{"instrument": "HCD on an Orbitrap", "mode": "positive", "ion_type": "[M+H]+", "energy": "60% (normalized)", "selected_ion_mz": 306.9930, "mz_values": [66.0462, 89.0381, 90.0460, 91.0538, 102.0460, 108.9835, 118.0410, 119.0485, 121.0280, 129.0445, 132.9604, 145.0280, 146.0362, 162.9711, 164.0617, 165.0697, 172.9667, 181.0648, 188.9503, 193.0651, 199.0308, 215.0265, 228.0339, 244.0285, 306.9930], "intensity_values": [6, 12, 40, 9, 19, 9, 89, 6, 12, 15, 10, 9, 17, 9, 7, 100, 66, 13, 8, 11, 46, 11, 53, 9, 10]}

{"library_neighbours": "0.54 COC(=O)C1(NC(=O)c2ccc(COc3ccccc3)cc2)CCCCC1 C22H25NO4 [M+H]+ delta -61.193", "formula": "C15H8Cl2O3", "fragments": "228.0339 C14H9ClO+; 118.0410 C8H6O+; 102.0460 C8H6+", "smiles": "O=c1cc(Oc2c(Cl)cccc2Cl)c2ccccc2o1"}
